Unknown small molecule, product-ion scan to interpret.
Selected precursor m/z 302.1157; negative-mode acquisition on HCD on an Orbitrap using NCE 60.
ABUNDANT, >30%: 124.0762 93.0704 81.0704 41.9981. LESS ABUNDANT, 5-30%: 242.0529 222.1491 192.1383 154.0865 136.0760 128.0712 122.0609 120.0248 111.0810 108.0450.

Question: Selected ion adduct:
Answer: [M+Cl]-
Question: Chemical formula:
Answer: C14H21NO4
Question: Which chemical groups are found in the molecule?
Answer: carboxylic acid; amide; piperidine
Question: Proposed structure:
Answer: O=C(O)C1CCCN(C(=O)C2CC23CCOCC3)C1
